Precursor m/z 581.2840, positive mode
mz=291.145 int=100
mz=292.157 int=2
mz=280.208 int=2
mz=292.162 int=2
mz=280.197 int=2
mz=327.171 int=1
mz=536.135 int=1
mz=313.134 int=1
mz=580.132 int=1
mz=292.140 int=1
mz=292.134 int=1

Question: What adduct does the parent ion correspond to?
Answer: [2M+H]+
Question: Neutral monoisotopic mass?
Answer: 290.1379
Question: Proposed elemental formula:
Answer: C14H18N4O3
Question: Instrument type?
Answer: Bruker timsTOF Pro 2
Question: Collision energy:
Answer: 20 eV
Question: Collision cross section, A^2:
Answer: 232.8
